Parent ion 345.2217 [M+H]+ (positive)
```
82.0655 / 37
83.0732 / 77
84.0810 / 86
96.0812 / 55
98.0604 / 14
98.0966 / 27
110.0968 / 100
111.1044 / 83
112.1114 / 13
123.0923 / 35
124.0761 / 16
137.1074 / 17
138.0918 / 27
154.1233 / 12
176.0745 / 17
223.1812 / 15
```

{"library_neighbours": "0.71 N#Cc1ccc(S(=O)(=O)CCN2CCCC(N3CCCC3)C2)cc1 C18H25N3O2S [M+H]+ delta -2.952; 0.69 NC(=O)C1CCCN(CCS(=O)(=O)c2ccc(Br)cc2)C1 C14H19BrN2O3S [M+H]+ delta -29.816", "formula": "C17H32N2O3S", "diagnostic_ions": "84.0810 = tetrahydropyridinium (piperidine type)", "smiles": "CC(C)S(=O)(=O)CCN1CCCC(C(=O)NC2CCCCC2)C1", "name": "N-cyclohexyl-1-[2-(propane-2-sulfonyl)ethyl]piperidine-3-carboxamide", "instrument": "Bruker timsTOF Pro 2", "collision_energy": "60 eV", "ccs": "185.3"}
